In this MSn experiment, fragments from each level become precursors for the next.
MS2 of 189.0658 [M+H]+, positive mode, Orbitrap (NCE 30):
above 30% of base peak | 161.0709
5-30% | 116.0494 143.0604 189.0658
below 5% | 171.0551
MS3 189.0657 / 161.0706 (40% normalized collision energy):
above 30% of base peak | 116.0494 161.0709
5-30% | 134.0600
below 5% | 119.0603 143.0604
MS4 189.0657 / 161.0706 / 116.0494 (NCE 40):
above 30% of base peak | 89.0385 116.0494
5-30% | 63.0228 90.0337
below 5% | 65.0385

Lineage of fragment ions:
C10H9N2O2+, minus CO gives C9H9N2O+, minus CH3NO gives C8H6N+
Formula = C10H8N2O2
Smiles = Nc1cc(C(=O)O)nc2ccccc12
